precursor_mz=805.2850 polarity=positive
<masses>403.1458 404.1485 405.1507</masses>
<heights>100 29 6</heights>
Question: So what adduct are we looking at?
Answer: [2M+H]+
Question: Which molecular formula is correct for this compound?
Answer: C24H19FN2O3
Question: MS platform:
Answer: Bruker timsTOF Pro 2
Question: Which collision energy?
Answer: 20 eV
Question: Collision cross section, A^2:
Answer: 268.9
